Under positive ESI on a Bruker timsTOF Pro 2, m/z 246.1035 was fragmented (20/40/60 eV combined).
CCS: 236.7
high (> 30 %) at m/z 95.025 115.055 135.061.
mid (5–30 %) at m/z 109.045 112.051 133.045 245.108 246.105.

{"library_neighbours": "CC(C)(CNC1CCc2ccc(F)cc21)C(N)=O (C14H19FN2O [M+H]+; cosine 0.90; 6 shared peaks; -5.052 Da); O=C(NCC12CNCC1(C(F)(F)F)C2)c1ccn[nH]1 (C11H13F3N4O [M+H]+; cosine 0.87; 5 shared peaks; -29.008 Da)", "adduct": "[M+H]+", "formula": "C13H12FN3O", "fragments": "135.061 C9H8F+, 133.045 C9H6F+, 95.025 C4H3N2O+", "groups": "amide, benzene ring, pyrazole, aryl fluoride", "smiles": "O=C(NC1CCc2c(F)cccc21)c1cc[nH]n1"}
